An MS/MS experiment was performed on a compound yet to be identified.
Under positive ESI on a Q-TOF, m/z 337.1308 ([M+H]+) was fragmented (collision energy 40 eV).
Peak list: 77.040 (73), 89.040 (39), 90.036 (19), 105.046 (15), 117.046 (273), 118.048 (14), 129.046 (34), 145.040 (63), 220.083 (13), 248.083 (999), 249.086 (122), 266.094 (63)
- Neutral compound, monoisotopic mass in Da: 336.1222
- Precursor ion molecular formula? C18H17N4O3+
- Major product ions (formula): 248.083 C15H10N3O+; 129.046 C8H5N2+; 77.040 C6H5+
- Annotation, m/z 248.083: C15H10N3O+
- Neutral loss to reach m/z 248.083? C3H7NO2
- Any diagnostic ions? 77.040 = phenyl
- What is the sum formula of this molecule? C18H16N4O3
- Calculate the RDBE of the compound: 13
- Does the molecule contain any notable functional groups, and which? carboxylic acid; amide; benzene ring
- Identify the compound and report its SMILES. CN(CC(=O)O)C(=O)c1nc(-c2ccccc2)n(-c2ccccc2)n1
